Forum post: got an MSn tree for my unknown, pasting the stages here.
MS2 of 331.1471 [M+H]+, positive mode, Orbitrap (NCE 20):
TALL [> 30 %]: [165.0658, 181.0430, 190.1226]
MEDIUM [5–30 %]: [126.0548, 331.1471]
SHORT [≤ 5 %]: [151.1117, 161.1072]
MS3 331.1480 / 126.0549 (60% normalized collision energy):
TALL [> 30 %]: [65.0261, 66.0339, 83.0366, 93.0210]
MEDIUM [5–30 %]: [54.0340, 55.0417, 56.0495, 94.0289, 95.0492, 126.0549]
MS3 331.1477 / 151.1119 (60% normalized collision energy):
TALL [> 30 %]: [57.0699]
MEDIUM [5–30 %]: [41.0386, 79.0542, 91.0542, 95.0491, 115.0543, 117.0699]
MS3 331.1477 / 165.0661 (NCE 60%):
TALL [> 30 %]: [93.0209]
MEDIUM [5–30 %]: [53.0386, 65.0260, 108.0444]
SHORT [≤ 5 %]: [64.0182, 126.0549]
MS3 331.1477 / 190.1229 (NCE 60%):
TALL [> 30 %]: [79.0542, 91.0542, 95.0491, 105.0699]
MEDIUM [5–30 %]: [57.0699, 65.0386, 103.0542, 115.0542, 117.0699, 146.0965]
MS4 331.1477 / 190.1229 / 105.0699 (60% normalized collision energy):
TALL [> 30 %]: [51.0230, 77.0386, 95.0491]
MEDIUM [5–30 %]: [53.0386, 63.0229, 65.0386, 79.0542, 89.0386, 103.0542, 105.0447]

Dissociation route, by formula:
C18H23N2O2S+, minus C8H8N2OS gives C10H15O+
Elemental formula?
C18H22N2O2S
Identify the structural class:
Benzenoids > Benzene and substituted derivatives > Phenylpropanes
Top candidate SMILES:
COc1cccc(N(C)C(=S)Oc2cccc(C(C)(C)C)c2)n1
Give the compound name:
Pyributicarb
